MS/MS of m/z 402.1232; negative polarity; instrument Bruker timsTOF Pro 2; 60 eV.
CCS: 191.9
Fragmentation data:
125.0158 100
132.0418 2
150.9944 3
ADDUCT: [M+HCOO]-
FORMULA: C19H20ClN3O2
PRECURSOR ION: C20H21ClN3O4-
FRAGMENTS: 125.0158 C7H6Cl-
GROUPS: amide; lactam; benzene ring; pyridine; aryl chloride
SMILES: CN1C(=O)CC(CNC(=O)Cc2ccccc2Cl)C1c1cccnc1
